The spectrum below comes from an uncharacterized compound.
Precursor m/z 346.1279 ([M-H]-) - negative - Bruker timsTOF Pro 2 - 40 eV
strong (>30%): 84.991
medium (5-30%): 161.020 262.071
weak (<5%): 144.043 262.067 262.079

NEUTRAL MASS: 347.1344
PRECURSOR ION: C16H19F3NO4-
FRAGMENTS: 262.071 C11H11F3NO3-; 84.991 CF3O-
FORMULA: C16H20F3NO4
RDBE: 6
GROUPS: amide, benzene ring, trifluoromethyl
SMILES: C(=O)(COCC1CCOC1)NC(C)c1ccc(OC(F)(F)F)cc1
